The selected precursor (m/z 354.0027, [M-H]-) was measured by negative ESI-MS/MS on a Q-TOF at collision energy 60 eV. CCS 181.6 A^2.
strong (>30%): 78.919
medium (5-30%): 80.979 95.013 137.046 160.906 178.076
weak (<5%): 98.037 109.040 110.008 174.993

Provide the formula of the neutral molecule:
C12H14BrN5OS
Fragment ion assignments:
160.906 C4H2BrS-; 137.046 C5H5N4O-; 110.008 C5H4NS-; 98.037 C3H4N3O-; 95.013 C3HN3O-; 80.979 C4HS-; 78.919 Br-
Which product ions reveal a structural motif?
78.919 = bromide
SMILES:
O=C(c1c[nH]nn1)N1CCN(Cc2ccc(Br)s2)CC1
